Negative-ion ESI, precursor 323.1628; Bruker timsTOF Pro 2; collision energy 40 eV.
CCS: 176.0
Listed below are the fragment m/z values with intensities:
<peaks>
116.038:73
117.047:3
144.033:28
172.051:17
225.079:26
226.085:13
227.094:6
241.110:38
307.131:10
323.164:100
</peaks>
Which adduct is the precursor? [M-H]-
What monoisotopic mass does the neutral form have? 324.1699
What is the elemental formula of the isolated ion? C17H19N6O-
Fragment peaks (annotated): 241.110 C13H13N4O-, 226.085 C12H10N4O-, 225.079 C12H9N4O-, 172.051 C9H6N3O-, 116.038 C7H4N2-
m/z 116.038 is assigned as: C7H4N2-
Going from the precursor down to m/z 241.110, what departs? C4H6N2
So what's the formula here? C17H20N6O
Double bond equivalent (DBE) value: 11
What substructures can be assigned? amide; tertiary amine; benzene ring; piperazine; imidazole
Give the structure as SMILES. CN1CCN(C(=O)c2ccc3[nH]cnc3c2)CC1c1nccn1C
